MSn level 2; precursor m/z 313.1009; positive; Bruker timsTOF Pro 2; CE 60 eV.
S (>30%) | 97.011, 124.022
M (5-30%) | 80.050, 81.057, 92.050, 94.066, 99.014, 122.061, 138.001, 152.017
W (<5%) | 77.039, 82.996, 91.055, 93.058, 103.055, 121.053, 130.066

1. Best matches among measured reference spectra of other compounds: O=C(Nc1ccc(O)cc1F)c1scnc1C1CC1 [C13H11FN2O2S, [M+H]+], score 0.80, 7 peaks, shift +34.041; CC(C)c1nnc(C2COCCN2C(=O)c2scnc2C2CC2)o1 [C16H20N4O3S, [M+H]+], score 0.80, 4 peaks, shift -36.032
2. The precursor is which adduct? [M+H]+
3. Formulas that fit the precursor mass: C17H16N2O2S (+1.2 ppm), C15H21O3PS (-4.1 ppm), C14H15ClF2N4 (-5.5 ppm), C19H17ClO2 (+6.1 ppm), C10H16F3N4O2P (-8.6 ppm); 57 CHNOPSFCl formulas within 10 ppm
4. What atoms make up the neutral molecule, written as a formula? C17H16N2O2S
5. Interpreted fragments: 152.017 C7H6NOS+, 138.001 C6H4NOS+, 124.022 C6H6NS+, 122.061 C7H8NO+, 94.066 C6H8N+
6. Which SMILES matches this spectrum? C#CCOc1ccc(N(C)C(=O)c2scnc2C2CC2)cc1
